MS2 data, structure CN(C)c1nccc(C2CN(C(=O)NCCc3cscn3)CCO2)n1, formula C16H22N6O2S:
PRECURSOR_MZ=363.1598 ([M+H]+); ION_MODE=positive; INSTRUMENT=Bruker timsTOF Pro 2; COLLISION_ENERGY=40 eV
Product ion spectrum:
Mass,Int.,Annotation
155.0282,100,C6H7N2OS+
112.0225,84,C5H6NS+
209.1411,60,C10H17N4O+
138.1036,52,C7H12N3+
235.1194,32,C11H15N4O2+
166.0983,17,C8H12N3O+
154.0981,16,C7H12N3O+
136.0874,9,C7H10N3+
124.0875,7,C6H10N3+
198.0697,7,C8H12N3OS+
85.0121,5,
137.0953,4,
164.0825,3,C8H10N3O+
179.1293,3,C9H15N4+
72.0456,3,C3H6NO+
165.0879,2,
